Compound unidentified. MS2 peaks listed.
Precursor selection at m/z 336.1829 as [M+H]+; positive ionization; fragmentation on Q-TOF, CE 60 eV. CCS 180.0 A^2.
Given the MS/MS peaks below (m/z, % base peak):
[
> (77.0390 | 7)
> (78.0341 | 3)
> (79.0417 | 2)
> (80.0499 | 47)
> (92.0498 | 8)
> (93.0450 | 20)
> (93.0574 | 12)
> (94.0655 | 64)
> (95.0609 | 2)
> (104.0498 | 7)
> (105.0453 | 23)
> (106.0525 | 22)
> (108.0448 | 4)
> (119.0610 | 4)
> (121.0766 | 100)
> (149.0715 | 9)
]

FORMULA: C19H21N5O
SMILES: Cn1cc(C(=O)Nc2nc3ccccc3n2CC2CC2)c(C2CC2)n1
